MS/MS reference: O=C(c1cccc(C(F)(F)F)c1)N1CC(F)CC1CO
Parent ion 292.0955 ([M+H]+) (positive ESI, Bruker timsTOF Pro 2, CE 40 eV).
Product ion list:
274.0863: 3 = C13H12F4NO+
173.0224: 100
145.0265: 60
102.0719: 8 = C5H9FN+
82.0658: 5 = C5H8N+
